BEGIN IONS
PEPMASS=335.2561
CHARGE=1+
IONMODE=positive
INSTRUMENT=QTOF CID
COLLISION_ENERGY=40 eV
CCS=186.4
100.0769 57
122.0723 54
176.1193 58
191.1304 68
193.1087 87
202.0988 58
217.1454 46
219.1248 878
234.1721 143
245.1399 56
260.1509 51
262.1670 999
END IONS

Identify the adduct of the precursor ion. [M+H]+
Monoisotopic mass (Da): 334.2481
Formula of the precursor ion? C17H31N6O+
Identify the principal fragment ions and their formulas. 262.1670 C13H20N5O+; 234.1721 C12H20N5+; 219.1248 C11H15N4O+
What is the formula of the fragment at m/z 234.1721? C12H20N5+
Neutral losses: C4H11N (diethylamine) to 262.1670
Molecular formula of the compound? C17H30N6O
Index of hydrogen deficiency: 6
What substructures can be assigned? secondary amine, aniline nitrogen, urea, piperidine, piperazine, pyrazole
Identify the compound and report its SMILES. CCN(CC)C(=O)N1CCCC(c2cc(N3CCNCC3)[nH]n2)C1
